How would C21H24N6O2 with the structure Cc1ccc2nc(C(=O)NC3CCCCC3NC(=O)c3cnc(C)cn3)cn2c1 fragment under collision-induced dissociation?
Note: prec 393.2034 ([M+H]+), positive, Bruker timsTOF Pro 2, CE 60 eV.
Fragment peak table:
77.040 9 C6H5+
79.055 7 C6H7+
81.071 10 C6H9+
93.045 33 C5H5N2+
104.050 15 C7H6N+
121.040 8 C6H5N2O+
131.061 30 C8H7N2+
138.067 2 C6H8N3O+
158.072 6 C9H8N3+
159.056 100 C9H7N2O+
177.066 2
